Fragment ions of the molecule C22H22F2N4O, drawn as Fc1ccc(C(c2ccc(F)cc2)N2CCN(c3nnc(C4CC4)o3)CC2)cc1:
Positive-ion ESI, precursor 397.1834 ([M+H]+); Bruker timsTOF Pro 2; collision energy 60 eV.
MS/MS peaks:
m_z=183.0614; y=100,
m_z=201.0517; y=27; ann=C13H7F2+,
m_z=203.0673; y=26; ann=C13H9F2+,
m_z=170.0530; y=3,
m_z=188.0441; y=3
CCS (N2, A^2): 203.3
